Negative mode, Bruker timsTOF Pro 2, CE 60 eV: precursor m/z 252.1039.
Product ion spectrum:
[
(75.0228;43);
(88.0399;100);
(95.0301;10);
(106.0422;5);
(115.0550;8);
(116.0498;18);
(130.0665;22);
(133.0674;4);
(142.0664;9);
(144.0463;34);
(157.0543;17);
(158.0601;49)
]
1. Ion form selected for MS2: [M-H]-
2. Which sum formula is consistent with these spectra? C13H16FNO3
3. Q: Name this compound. (2R)-2-{2-[(2-fluorophenyl)methyl]propanamido}propanoic acid
4. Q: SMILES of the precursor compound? CC(Cc1ccccc1F)C(=O)NC(C)C(=O)O
